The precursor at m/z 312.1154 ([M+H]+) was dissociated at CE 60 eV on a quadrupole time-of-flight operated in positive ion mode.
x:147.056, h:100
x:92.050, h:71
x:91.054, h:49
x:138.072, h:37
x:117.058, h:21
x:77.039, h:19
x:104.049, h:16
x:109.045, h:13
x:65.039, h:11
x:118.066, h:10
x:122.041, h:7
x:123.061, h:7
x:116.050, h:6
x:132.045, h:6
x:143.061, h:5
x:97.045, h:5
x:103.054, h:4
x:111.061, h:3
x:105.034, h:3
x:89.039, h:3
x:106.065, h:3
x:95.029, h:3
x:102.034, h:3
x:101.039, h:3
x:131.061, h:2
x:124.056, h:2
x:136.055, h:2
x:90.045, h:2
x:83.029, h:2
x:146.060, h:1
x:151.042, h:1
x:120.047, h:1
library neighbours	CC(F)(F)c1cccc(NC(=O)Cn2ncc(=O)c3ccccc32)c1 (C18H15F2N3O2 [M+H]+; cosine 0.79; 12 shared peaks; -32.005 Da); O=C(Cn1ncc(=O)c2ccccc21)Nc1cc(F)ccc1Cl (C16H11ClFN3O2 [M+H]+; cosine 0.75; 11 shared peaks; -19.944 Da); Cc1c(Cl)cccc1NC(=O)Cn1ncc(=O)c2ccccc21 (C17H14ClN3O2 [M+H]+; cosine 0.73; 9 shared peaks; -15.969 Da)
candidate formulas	C19H18ClNO (+1.4 ppm), C18H18NO2P (+2.0 ppm), C17H14FN3O2 (+3.6 ppm), C20H13N3O (+7.3 ppm); 41 CHNOPSFCl formulas within 10 ppm
formula	C17H14FN3O2
diagnostic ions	109.045 = fluorobenzyl; 77.039 = phenyl
smiles	Cc1cccc(NC(=O)Cn2ncc(=O)c3ccccc32)c1F
